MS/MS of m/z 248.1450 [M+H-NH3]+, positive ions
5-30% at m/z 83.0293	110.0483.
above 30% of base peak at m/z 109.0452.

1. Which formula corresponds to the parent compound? C15H21FN2O
2. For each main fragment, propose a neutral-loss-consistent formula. 109.0452 C7H6F+
3. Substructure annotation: amide, primary amine, benzene ring, aryl fluoride
4. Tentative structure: CCN(Cc1cccc(F)c1)C(=O)CC1(N)CCC1
5. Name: 2-(1-aminocyclobutyl)-N-ethyl-N-[(3-fluorophenyl)methyl]acetamide
6. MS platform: Bruker timsTOF Pro 2
7. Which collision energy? 40 eV
8. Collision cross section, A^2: 155.1
